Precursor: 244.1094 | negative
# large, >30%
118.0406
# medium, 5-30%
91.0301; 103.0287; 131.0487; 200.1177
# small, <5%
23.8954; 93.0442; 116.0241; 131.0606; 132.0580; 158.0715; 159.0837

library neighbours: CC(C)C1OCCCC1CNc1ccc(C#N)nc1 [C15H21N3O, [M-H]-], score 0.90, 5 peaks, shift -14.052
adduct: [M-H]-
candidate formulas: C13H15N3O2 (+1.0 ppm), C8H16ClN7 (+4.5 ppm), C12H20ClNO2 (-6.4 ppm); 10 CHNOPSFCl formulas within 10 ppm
formula: C13H15N3O2
fragments: 200.1177 C12H14N3-; 118.0406 C6H4N3-; 103.0287 C6H3N2-
neutral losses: CO2 (carbon dioxide) to 200.1177
rdbe: 8
smiles: C(#N)c1ccncc1N1CC(C)CC(C(=O)O)C1
instrument: Bruker timsTOF Pro 2
collision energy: 40 eV
